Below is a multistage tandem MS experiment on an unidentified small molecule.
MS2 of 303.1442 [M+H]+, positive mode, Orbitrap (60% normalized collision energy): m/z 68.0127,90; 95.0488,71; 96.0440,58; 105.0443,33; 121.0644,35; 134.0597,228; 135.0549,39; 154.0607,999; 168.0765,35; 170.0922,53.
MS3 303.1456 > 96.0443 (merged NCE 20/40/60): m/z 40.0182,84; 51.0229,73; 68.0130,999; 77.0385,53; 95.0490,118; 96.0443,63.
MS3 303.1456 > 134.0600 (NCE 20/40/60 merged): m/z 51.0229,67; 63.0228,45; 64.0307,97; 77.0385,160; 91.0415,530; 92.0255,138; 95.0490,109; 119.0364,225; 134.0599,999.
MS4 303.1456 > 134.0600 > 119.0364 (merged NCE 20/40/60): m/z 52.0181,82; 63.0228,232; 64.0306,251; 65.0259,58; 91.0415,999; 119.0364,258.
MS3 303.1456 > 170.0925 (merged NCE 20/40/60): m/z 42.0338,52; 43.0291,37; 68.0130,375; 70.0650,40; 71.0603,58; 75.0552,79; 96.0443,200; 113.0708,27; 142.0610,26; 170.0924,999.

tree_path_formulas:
C15H19N4O3+ -(C7H11N3O2)-> C8H8NO+ -(CH3)-> C7H5NO+
C15H19N4O3+ -(C8H7NO)-> C7H12N3O2+
1. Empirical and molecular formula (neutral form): C15H18N4O3
2. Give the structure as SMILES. CCN(N=Cc1ccc(OC)cc1)c1cc(=O)n(C)c(=O)[nH]1
